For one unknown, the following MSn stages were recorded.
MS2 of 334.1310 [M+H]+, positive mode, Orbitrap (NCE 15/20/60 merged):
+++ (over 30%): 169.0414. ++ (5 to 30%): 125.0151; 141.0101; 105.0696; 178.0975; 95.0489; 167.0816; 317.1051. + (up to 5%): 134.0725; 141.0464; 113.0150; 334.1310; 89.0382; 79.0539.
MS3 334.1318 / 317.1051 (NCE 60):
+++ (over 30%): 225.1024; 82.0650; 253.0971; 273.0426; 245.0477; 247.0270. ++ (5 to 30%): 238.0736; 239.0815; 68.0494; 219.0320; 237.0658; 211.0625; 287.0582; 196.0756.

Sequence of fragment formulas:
C17H21ClN3O2+, minus H3N gives C17H18ClN2O2+
Formula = C17H20ClN3O2
Smiles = CCOc1cc(Cl)ccc1CNC(=O)c1cc(C2CC2)n(C)n1
Name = N-[(4-chloro-2-ethoxyphenyl)methyl]-5-cyclopropyl-1-methyl-1H-pyrazole-3-carboxamide
